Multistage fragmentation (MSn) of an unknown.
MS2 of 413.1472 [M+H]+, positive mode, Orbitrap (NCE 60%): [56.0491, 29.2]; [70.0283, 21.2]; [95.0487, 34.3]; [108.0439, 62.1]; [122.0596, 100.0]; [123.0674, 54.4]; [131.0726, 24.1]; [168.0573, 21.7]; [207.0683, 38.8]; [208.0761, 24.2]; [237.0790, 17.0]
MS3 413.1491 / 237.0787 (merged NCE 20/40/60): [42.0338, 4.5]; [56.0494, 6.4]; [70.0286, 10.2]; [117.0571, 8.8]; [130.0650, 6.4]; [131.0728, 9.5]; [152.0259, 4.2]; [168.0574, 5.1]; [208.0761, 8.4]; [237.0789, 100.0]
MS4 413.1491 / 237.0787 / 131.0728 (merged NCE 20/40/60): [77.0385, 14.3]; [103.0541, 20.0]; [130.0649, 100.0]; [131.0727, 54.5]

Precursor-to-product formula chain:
C20H22ClN6O2+, minus C8H8N4O gives C12H14ClN2O+, minus C3H5ClNO gives C9H9N+
1. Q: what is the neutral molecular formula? C20H21ClN6O2
2. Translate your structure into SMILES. COc1ccc(-n2nnc(C(=O)N3CCN(c4cc(Cl)ccc4C)CC3)n2)cc1
